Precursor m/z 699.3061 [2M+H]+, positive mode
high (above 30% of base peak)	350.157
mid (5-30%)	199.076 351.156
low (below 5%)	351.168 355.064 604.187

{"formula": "C19H21F2NO3", "precursor_ion": "C38H43F4N2O6+", "fragments": "199.076 C13H11O2+", "smiles": "Cc1oc(-c2ccccc2)c(C(=O)N2CCC(O)(C(F)F)CC2)c1C", "instrument": "Bruker timsTOF Pro 2", "collision_energy": "20/40/60 eV combined", "ccs": "242.1"}
